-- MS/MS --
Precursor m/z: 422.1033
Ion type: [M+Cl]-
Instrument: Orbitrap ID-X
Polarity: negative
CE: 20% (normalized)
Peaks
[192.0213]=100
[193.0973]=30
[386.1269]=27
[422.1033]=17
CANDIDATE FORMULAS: C19H22N3O4P (-2.3 ppm), C17H22FNO8 (+2.5 ppm), C20H22ClN3O3 (-2.8 ppm), C11H24ClFN7O3P (-3.1 ppm); 55 CHNOPSFCl formulas within 5 ppm
FORMULA: C20H22ClN3O3
FRAGMENTS: 386.1269 C20H21ClN3O3-; 192.0213 C10H7ClNO-
GROUPS: lactam; alcohol; urea; benzene ring; aryl chloride
SMILES: OCCN(Cc1ccccc1)C(=O)NC1CC(=O)N(c2ccc(Cl)cc2)C1
